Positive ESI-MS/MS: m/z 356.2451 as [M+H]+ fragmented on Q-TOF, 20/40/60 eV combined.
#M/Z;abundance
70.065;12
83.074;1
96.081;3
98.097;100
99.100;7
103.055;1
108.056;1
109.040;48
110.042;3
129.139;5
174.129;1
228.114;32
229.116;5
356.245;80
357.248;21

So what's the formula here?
C20H29N5O
SMILES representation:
CN1CCC(N(C)CC(NC(=O)c2cnn(C)c2)c2ccccc2)CC1
